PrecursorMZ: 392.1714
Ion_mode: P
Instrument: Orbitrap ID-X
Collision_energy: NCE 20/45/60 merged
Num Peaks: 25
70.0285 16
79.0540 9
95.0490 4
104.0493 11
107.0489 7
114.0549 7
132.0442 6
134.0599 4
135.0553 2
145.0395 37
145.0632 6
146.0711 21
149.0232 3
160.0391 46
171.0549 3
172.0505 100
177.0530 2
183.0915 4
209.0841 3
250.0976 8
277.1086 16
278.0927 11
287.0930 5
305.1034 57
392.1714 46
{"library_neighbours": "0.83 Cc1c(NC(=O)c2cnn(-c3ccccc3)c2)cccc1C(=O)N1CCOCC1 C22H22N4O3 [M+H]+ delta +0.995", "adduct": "[M+H]+", "neutral_mass": "391.1644", "candidate_formulas": "C18H25ClF3N3O (+0.8 ppm), C21H21N5O3 (-0.8 ppm), C16H29F4NOS2 (+3.7 ppm), C10H24ClF2N9O3 (-4.5 ppm); 49 CHNOPSFCl formulas within 5 ppm", "formula": "C21H21N5O3", "fragments": "305.1034 C17H13N4O2+, 172.0505 C9H6N3O+, 160.0391 C9H6NO2+", "rdbe": "14", "smiles": "Cc1c(NC(=O)c2ccc(-n3cnnc3)cc2)cccc1C(=O)N1CCOCC1"}
